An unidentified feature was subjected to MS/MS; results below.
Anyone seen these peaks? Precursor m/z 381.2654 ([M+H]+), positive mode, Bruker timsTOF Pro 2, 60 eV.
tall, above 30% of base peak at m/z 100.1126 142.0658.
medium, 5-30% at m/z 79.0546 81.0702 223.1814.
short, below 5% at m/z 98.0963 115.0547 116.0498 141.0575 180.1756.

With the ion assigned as [M+H]+, the free molecule has mass 381.2654 - 1.0073 = 380.2581.
The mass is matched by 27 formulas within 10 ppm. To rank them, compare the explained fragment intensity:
C23H32N4O +1.3 ppm, 100%
C16H29FN10 +5.4 ppm, 87%
C20H33FN4O2 -1.7 ppm, 53%
C21H37N2O2P -3.0 ppm, 51%
C20H36N4OS -7.5 ppm, 51%
The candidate C23H32N4O wins on explained fragment intensity; error +1.3 ppm, RDBE 10.
What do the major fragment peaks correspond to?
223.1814 C13H23N2O+, loss of C10H10N2
142.0658 C10H8N+, loss of C13H25N3O
141.0575 C10H7N+, loss of C13H26N3O
100.1126 C6H14N+, loss of C17H19N3O
81.0702 C6H9+, loss of C17H24N4O
79.0546 C6H7+, loss of C17H26N4O
Fragment-to-structure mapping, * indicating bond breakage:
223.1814 *C(=O)NC1CCC(N2CCC(C)CC2)CC1
142.0658 *Cc1cccc2cccnc12
141.0575 *Cc1cccc2cccnc12
100.1126 *N1CCC(C)CC1
The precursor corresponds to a C23H32N4O species with structure CC1CCN(C2CCC(NC(=O)NCc3cccc4cccnc34)CC2)CC1.
